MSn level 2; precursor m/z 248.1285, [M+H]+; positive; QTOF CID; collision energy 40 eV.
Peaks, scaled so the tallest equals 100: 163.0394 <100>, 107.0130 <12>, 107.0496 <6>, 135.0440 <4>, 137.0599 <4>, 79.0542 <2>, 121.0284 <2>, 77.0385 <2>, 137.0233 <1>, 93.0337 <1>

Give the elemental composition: C14H17NO3. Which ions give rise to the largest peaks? 163.0394 C9H7O3+; 107.0496 C7H7O+; 107.0130 C6H3O2+. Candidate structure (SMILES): CC1(C)CCN1C(=O)c1cccc2c1OCCO2.
